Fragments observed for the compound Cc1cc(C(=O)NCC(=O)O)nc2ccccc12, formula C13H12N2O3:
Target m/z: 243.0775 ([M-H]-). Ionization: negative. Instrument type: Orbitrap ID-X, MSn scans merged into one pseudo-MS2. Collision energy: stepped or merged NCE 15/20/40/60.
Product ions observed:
41.9982, 0.02 <CNO->
142.0660, 0.62 <C10H8N->
167.0611, 0.03 <C11H7N2->
171.0924, 0.29 <C11H11N2->
199.0872, 1.00 <C12H11N2O->
243.0769, 0.12 <C13H11N2O3->
